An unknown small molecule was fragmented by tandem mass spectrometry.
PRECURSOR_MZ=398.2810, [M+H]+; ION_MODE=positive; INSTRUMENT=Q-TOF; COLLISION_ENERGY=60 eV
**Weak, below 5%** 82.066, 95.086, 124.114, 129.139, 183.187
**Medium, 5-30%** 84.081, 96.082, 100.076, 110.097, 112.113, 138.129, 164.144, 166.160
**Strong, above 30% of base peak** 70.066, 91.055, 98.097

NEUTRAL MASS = 397.2729
PRECURSOR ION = C24H36N3O2+
FRAGMENTS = 98.097 C6H12N+; 91.055 C7H7+; 70.066 C4H8N+
DIAGNOSTIC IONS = 91.055 = benzyl/tropylium, 84.081 = tetrahydropyridinium (piperidine type), 70.066 = pyrrolinium (proline/pyrrolidine immonium)
FORMULA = C24H35N3O2
RDBE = 9
GROUPS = amide, tertiary amine, benzene ring, piperidine, pyrrolidine
SMILES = N(C(=O)C1CCCN1C(=O)Cc1ccccc1)C(C)C1CCCN(C2CCC2)C1
